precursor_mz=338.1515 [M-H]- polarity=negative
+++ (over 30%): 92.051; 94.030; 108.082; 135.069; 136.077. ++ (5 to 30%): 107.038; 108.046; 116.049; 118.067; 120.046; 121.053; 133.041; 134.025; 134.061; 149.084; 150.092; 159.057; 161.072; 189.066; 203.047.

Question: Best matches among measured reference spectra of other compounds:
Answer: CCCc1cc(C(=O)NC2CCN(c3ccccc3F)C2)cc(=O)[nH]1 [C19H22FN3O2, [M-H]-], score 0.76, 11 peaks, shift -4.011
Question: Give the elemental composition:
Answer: C19H21N3O3
Question: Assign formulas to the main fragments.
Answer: 136.077 C8H10NO-, 135.069 C8H9NO-, 134.061 C8H8NO-, 120.046 C7H6NO-, 118.067 C8H8N-, 108.082 C7H10N-, 94.030 C5H4NO-, 92.051 C6H6N-
Question: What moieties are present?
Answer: amide, lactam, benzene ring, pyridine, piperazine
Question: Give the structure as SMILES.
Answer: CC(C)c1cc(C(=O)N2CCN(c3ccccc3)C(=O)C2)cc(O)n1
Question: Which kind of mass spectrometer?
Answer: Bruker timsTOF Pro 2
Question: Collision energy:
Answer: 60 eV
Question: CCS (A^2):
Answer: 194.4
